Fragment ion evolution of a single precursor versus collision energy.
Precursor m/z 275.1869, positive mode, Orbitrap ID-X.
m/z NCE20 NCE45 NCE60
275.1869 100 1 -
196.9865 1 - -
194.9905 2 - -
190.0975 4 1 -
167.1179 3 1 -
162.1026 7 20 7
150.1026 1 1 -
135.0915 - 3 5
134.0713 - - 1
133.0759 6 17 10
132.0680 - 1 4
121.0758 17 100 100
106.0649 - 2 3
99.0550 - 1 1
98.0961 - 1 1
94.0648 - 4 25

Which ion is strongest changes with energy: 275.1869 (C15H23N4O+) at the low end, 121.0758 (C7H9N2+) at the high end.
Q: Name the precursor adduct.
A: [M+H]+
Q: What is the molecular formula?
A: C15H22N4O
Q: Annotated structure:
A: Nc1ccnc2c1CN(CC(=O)NCC1CCC1)CC2
Q: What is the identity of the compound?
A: 2-(4-amino-5,6,7,8-tetrahydro-1,6-naphthyridin-6-yl)-N-(cyclobutylmethyl)acetamide
